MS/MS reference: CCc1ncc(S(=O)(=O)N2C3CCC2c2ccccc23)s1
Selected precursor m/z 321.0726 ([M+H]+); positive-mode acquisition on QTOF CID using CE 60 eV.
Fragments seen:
strong (>30%)	113.0299; 177.9869; 99.0143
medium (5-30%)	112.0220; 128.0625; 193.0106; 129.0696; 96.9986; 86.0066; 127.0551; 98.0065
weak (<5%)	69.9878; 80.0503; 115.0088; 114.0013; 72.9987
